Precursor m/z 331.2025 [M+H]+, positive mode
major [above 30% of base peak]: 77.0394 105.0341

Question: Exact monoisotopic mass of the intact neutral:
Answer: 330.1943
Question: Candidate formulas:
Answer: C11H28ClFN6O2 (+1.8 ppm), C19H26N2O3 (+2.7 ppm), C16H30ClF3O (+4.5 ppm), C15H30F3O2P (+5.1 ppm); 25 CHNOPSFCl formulas within 10 ppm
Question: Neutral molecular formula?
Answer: C19H26N2O3
Question: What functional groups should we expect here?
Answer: amide; alcohol; benzene ring; piperidine
Question: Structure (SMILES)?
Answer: CCC1(O)CN(C(=O)C2(C)CCCN(C(=O)c3ccccc3)C2)C1
Question: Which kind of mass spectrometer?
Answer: Bruker timsTOF Pro 2
Question: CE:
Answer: 60 eV
Question: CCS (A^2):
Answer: 180.4
